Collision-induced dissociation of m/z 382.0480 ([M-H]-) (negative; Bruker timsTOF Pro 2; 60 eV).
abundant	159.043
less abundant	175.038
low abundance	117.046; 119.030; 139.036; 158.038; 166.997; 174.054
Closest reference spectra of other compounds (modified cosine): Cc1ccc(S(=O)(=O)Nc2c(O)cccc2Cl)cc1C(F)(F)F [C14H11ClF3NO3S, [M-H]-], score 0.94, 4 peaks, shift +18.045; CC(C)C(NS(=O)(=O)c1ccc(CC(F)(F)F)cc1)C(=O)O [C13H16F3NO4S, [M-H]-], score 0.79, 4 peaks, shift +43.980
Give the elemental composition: C16H12F3N3O3S
Which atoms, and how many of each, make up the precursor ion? C16H11F3N3O3S-
Structural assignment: Cc1ccc(S(=O)(=O)Nc2cc(-c3cccnc3)on2)cc1C(F)(F)F
Can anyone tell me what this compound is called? 4-methyl-N-[5-(pyridin-3-yl)-1,2-oxazol-3-yl]-3-(trifluoromethyl)benzene-1-sulfonamide
